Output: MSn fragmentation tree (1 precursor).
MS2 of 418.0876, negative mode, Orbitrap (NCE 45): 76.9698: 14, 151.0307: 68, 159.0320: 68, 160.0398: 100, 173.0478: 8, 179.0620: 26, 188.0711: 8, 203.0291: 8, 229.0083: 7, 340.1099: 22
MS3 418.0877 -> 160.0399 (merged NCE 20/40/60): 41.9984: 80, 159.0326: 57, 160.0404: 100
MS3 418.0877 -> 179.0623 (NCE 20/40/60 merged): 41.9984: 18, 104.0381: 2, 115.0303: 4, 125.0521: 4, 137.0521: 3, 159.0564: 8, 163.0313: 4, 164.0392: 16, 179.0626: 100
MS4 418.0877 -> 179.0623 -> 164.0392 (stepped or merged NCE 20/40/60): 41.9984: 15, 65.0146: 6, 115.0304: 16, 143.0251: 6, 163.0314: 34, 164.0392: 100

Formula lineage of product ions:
C19H17FN3O5S- -(C10H9NO4S)-> C9H8FN2O- -(CH3)-> C8H5FN2O-
Q: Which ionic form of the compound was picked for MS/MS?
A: [M-H]-
Q: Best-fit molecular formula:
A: C19H18FN3O5S
Q: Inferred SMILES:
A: Cc1ccc2c(c1)C(=O)N(C(C)C(=O)Nc1ccc(F)c(NS(C)(=O)=O)c1)C2=O
